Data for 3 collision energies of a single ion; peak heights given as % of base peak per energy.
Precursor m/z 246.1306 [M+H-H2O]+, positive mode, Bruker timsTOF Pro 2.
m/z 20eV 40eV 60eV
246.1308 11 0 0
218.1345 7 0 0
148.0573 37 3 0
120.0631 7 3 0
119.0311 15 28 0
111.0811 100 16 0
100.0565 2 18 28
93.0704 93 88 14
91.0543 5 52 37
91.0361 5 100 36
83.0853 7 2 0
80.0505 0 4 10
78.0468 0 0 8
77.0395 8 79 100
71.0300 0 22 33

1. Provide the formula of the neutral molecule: C12H19F2NO3
2. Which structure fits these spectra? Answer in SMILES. CC(C)CC(CNC(=O)C1(C)CC1(F)F)C(=O)O
